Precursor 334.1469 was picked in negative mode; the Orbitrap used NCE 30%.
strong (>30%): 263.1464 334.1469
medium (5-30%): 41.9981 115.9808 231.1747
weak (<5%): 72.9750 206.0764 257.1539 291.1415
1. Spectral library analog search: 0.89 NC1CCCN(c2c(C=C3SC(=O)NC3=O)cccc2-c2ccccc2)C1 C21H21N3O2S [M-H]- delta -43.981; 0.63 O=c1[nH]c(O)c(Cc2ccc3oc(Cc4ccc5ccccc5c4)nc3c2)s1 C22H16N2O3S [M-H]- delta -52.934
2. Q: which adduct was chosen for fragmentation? [M-H]-
3. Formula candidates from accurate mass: C15H23F2NO5 (-0.8 ppm), C19H18FN5 (-1.3 ppm), C18H22FNO4 (+2.7 ppm), C15H27Cl2N3O (+3.2 ppm), C18H25NO3S (-4.0 ppm); 21 CHNOPSFCl formulas within 5 ppm
4. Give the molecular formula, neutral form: C18H25NO3S
5. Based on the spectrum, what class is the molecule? Phenylpropanes
6. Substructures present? imide; phenol; thioether; benzene ring
7. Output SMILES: CC(C)(C)c1cc(CC2SC(=O)NC2=O)cc(C(C)(C)C)c1O
